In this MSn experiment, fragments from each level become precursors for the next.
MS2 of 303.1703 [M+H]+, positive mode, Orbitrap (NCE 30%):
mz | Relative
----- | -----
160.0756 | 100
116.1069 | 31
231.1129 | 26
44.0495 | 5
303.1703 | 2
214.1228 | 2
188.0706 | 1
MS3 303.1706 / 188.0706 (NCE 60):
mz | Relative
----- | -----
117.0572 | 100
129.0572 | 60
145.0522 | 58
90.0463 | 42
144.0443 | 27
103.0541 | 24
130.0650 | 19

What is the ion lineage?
C17H23N2O3+, minus C6H13NO gives C11H10NO2+
1. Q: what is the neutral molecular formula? C17H22N2O3
2. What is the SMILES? COc1cccc2[nH]cc(CC(=O)N3CCOCC3(C)C)c12
